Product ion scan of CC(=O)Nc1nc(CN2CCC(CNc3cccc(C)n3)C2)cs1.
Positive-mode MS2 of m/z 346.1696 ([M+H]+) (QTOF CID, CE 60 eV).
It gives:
70.996, 5%
86.007, 8%
92.050, 7%
109.077, 4%
113.017, 100%
121.077, 13%
155.028, 5%
CCS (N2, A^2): 177.5
